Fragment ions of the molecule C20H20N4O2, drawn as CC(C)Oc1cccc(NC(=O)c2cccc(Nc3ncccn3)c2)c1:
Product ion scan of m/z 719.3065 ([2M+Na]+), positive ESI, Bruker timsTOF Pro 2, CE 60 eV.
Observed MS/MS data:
371.1477 100
198.0572 9
72.0787 2
180.0806 2
Collision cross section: 270.0
